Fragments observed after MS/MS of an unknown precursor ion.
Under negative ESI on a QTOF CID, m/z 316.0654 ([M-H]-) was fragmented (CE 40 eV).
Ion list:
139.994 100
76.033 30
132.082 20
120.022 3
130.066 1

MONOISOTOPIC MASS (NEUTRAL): 317.0722. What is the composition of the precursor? C16H14NO4S-. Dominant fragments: 139.994 C6H4O2S-; 132.082 C9H10N-; 76.033 C6H4-. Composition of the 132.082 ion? C9H10N-. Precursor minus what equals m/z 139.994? C10H10NO2. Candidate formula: C16H15NO4S. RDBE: 10. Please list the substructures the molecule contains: carboxylic acid; aniline nitrogen; sulfonamide; benzene ring. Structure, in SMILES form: CC1CN(S(=O)(=O)c2ccc(C(=O)O)cc2)c2ccccc21.
